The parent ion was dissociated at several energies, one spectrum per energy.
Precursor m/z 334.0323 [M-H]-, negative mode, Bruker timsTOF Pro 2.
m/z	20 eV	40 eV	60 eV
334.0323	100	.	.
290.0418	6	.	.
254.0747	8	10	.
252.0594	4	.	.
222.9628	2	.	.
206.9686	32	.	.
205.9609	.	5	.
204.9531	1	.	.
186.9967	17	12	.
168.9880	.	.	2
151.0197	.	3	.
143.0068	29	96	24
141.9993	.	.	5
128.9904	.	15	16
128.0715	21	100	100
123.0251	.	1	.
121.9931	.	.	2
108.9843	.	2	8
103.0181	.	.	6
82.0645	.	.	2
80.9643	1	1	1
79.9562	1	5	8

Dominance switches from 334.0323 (C13H14ClFNO4S-) to 128.0715 (C6H10NO2-) across the collision energy range.
fragments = 206.9686 C7H5ClFO2S-; 143.0068 C7H5ClF-; 128.9904 C6H3ClF-; 128.0715 C6H10NO2-
formula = C13H15ClFNO4S
smiles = O=C(O)C1CCCCN1S(=O)(=O)Cc1ccc(Cl)c(F)c1
